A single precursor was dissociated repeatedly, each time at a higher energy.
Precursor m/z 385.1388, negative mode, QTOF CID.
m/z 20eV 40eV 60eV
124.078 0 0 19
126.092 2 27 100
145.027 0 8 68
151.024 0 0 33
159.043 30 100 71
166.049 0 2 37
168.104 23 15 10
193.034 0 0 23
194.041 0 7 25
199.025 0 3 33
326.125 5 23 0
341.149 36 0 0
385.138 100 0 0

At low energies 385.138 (C18H20F3N2O4-) dominates the spectrum; 126.092 (C7H12NO-) does so at high energies.
Q: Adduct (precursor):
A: [M-H]-
Q: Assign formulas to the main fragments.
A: 341.149 C17H20F3N2O2-, 199.025 C9H4F3NO-, 193.034 C10H5F2NO-, 168.104 C9H14NO2-, 159.043 C8H6F3-, 151.024 C8H3F2N-, 145.027 C7H4F3-, 126.092 C7H12NO-
Q: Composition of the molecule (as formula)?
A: C18H21F3N2O4
Q: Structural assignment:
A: CC(=O)N1CCC(C(=O)N(CC(=O)O)Cc2ccc(C(F)(F)F)cc2)CC1
Q: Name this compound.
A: 2-[1-(1-acetylpiperidin-4-yl)-N-{[4-(trifluoromethyl)phenyl]methyl}formamido]acetic acid
